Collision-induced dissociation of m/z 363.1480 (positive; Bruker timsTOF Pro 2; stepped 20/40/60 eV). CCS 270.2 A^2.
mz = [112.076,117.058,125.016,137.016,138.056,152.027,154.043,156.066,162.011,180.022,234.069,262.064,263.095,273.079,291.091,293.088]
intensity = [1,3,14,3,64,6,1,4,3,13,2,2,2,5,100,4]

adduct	[M+H]+
formula	C19H23ClN2O3
smiles	CC(C)c1cc(C(=O)N2CC(c3ccccc3Cl)OCC2(C)C)no1
